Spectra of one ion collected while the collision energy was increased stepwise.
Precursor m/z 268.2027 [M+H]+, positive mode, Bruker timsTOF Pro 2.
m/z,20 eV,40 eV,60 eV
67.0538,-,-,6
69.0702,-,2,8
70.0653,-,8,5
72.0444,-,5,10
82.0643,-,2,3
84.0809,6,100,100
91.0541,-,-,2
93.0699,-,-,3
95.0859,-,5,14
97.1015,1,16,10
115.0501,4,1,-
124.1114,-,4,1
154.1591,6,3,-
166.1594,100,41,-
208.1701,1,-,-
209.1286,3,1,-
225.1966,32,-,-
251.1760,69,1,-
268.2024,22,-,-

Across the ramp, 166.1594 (C11H20N+) is the base peak at the low end and 84.0809 (C5H10N+) at the high end.
1. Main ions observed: 251.1760 C14H23N2O2+; 225.1966 C13H25N2O+; 166.1594 C11H20N+; 97.1015 C7H13+; 95.0859 C7H11+; 84.0809 C5H10N+; 72.0444 C3H6NO+
2. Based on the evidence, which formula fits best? C14H25N3O2
3. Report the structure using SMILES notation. C=CCN(CCC(=O)NC(N)=O)CC1CCCCC1
